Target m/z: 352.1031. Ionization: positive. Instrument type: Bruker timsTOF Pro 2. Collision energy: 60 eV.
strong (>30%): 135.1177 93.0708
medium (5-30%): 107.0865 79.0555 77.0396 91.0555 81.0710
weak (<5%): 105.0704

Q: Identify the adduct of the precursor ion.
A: [M+H]+
Q: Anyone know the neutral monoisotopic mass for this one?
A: 351.0946
Q: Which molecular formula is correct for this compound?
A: C16H22BrN3O
Q: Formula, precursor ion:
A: C16H23BrN3O+
Q: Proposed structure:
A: O=C(CCn1cc(Br)cn1)NC1C2CC3CC(C2)CC1C3
